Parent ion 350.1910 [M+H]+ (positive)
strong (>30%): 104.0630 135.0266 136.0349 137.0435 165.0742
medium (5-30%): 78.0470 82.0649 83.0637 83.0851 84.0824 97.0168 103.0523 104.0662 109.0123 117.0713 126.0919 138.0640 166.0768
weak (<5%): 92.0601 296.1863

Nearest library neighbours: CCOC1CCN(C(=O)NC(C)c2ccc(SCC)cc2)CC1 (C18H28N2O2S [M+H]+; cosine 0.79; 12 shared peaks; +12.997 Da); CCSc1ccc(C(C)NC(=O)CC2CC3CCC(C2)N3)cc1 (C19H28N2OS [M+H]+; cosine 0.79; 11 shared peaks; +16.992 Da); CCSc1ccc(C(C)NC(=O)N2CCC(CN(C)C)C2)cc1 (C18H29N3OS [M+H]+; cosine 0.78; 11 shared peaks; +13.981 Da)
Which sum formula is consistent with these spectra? C18H27N3O2S
Formula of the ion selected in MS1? C18H28N3O2S+
Substructure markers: 84.0824 = tetrahydropyridinium (piperidine type)
What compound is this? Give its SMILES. N(C(=O)N1CCC(CC(N)=O)CC1)C(C)c1ccc(SCC)cc1
Instrument: Bruker timsTOF Pro 2
Collision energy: 60 eV
CCS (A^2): 268.6
